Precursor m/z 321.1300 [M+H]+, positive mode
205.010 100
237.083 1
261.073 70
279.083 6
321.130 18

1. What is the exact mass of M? 320.1228
2. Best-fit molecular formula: C13H24N2O3S2
3. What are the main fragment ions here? 279.083 C10H19N2O3S2+, 261.073 C10H17N2O2S2+, 205.010 C6H9N2O2S2+
4. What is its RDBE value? 3
5. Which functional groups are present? sulfonamide, thiazole
6. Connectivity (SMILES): CC(C)OC(C)(C)CS(=O)(=O)NCC(C)c1nccs1
7. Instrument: Orbitrap ID-X
8. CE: NCE 15
